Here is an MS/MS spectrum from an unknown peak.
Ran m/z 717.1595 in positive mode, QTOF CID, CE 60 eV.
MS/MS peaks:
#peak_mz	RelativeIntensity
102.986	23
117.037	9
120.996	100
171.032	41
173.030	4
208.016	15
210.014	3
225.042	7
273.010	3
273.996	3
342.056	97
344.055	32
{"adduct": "[2M+H]+", "formula": "C15H19ClN2O4S", "groups": "amide, sulfone, benzene ring, aryl chloride", "name": "2-chloro-5-[3-(cyclopentanesulfonyl)propanamido]benzamide", "smiles": "NC(=O)c1cc(NC(=O)CCS(=O)(=O)C2CCCC2)ccc1Cl"}
